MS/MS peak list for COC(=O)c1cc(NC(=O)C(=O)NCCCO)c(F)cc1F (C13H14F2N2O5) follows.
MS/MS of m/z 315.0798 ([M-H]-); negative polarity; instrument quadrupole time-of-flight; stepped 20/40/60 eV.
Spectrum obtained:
strong (>30%): 135.0127 194.0261
medium (5-30%): 87.0123 107.0184 113.9988 127.0238 150.0239 209.0371 210.0203 267.0787 295.0741
CCS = 174.4
